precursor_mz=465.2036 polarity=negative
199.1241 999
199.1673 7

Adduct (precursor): [M-H]-
Formula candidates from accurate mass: C26H36ClFO2S (0.0 ppm), C27H26N6O2 (-1.8 ppm), C22H34F4N2S2 (+2.0 ppm), C19H27FN8O5 (+4.4 ppm), C16H32Cl2N10O2 (+4.7 ppm); 111 CHNOPSFCl formulas within 5 ppm
Molecular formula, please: C27H26N6O2
Which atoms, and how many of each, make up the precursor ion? C27H25N6O2-
DBE: 18
Structural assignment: O=C(Nc1cccc(Cn2nc3ccccn3c2=O)c1)N1CCCC(c2cc3ccccc3[nH]2)C1
Instrument: Orbitrap ID-X
Collision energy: NCE 20
